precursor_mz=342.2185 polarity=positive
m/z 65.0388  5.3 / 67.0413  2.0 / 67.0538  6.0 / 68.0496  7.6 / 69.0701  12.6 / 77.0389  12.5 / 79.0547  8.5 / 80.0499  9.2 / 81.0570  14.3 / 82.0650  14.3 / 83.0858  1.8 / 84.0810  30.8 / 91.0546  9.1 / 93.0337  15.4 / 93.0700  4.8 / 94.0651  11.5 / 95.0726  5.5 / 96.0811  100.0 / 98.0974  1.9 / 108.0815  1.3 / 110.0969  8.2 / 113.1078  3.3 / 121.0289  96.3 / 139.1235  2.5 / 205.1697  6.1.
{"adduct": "[M+H]+", "formula": "C20H27N3O2", "diagnostic_ions": "84.0810 = tetrahydropyridinium (piperidine type); 77.0389 = phenyl", "rdbe": "9", "groups": "lactam, tertiary amine, nitrile, benzene ring, piperidine", "smiles": "CC(C)(CCC#N)CN1CCC2(CC1)CNC(=O)c1ccccc1O2", "instrument": "Bruker timsTOF Pro 2", "collision_energy": "60 eV", "ccs": "185.9"}
